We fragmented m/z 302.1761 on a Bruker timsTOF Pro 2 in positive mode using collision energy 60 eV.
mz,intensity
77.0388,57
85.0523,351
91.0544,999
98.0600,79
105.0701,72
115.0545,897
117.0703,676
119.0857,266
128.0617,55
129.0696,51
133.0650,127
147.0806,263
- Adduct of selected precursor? [M+H]+
- Which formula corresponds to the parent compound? C18H23NO3
- Enter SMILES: O=C(COc1ccc2c(c1)CCC2)N1CCOCC12CCC2
- Identified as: 2-(2,3-dihydro-1H-inden-5-yloxy)-1-{8-oxa-5-azaspiro[3.5]nonan-5-yl}ethan-1-one
